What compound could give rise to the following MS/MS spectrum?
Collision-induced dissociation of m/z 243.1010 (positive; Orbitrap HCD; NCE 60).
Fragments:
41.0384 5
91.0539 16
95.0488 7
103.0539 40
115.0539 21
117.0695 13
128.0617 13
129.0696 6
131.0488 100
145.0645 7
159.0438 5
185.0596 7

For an [M+H-H2O]+ ion, the uncharged species has mass 243.1010 + 17.0033 = 260.1043 Da.
Mass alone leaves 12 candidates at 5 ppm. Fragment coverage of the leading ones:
C9H17N4O3P +1.8 ppm, 100%
C15H16O4 -2.2 ppm, 100%
C8H13FN6O3 +3.7 ppm, 100%
Parsimony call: C15H16O4 (-2.2 ppm, RDBE 8) beats C9H17N4O3P, which covers the fragments equally but needs more heteroatom kinds.
Fragment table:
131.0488 C9H7O+, loss of C6H8O2
117.0695 C9H9+, loss of C6H6O3
115.0539 C9H7+, loss of C6H8O3
103.0539 C8H7+, loss of C7H8O3
91.0539 C7H7+, loss of C8H8O3; benzyl/tropylium
The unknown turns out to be Micromarin F; its formula is C15H16O4 and its SMILES is COc1ccc2ccc(=O)oc2c1CC=C(C)CO.
Which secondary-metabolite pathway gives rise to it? Shikimates and Phenylpropanoids > Coumarins
Reported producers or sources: Micromelum minutum
